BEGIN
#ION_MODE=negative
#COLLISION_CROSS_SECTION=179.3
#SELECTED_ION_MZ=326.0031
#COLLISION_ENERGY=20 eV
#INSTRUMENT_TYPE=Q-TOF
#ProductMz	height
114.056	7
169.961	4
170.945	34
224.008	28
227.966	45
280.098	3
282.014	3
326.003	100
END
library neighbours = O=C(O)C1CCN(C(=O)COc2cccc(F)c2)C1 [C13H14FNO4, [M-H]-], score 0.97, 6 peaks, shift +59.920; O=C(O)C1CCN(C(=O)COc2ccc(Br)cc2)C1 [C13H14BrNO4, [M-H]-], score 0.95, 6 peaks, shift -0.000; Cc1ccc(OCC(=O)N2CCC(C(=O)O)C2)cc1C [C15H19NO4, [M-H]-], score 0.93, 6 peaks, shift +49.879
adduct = [M-H]-
formula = C13H14BrNO4
fragments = 282.014 C12H13BrNO2-, 227.966 C8H7BrNO2-, 224.008 C10H11BrN-, 170.945 C6H4BrO-, 114.056 C5H8NO2-
smiles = c1cc(Br)cc(OCC(=O)N2CCC(C(=O)O)C2)c1
name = 1-[2-(3-bromophenoxy)acetyl]pyrrolidine-3-carboxylic acid
